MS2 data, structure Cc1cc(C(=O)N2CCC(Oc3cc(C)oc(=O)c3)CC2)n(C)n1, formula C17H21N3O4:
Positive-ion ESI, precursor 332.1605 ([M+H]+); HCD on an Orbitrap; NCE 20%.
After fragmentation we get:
109.0757[2] | 110.0596[15] | 123.0549[21] | 127.0384[8] | 206.1287[100]
259.0643[2] | 332.1589[7]
